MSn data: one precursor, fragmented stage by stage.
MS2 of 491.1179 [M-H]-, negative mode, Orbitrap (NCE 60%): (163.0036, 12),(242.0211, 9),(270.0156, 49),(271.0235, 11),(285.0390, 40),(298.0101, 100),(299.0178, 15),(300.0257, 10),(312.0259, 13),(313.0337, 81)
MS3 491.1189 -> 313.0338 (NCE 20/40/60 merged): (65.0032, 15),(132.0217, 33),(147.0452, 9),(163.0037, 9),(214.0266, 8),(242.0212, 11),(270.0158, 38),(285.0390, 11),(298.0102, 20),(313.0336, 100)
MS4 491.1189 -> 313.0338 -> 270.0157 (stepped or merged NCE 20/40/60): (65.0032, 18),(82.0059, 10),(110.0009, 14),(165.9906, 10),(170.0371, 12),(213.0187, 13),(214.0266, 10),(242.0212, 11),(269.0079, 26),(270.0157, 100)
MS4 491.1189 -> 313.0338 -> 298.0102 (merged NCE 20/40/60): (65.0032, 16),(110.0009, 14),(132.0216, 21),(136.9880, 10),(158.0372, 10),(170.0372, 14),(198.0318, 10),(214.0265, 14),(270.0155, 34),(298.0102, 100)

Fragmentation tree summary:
C23H23O12- -(C7H14O5)-> C16H9O7- -(C2H3O)-> C14H6O6-
C23H23O12- -(C7H14O5)-> C16H9O7- -(CH3)-> C15H6O7-
What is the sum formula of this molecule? C23H24O12. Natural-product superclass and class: Shikimates and Phenylpropanoids / Flavonoids. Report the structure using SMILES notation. COc1cc(-c2cc(=O)c3c(O)c(OC)c(OC4OC(CO)C(O)C(O)C4O)cc3o2)ccc1O. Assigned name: jaceoside.
